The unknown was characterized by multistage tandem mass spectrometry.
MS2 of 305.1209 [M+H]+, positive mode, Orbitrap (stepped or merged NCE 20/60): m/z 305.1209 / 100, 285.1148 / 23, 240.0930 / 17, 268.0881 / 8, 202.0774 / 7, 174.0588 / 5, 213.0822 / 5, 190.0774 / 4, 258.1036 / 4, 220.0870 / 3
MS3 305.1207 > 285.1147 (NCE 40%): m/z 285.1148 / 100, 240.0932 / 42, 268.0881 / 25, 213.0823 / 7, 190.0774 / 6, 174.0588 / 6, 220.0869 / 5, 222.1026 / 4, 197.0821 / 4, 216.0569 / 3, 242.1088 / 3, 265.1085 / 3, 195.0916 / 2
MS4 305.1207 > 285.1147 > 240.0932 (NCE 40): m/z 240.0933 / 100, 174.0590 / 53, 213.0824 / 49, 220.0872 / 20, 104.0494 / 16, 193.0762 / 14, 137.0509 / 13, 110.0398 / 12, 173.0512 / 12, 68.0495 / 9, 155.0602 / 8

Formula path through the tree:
C15H15F2N4O+ -(FH)-> C15H14FN4O+ -(CH3NO)-> C14H11FN3+
Write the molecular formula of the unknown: C15H14F2N4O
Q: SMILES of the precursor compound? NC(=O)C1(F)CCN(c2ncnc(-c3ccccc3)c2F)C1
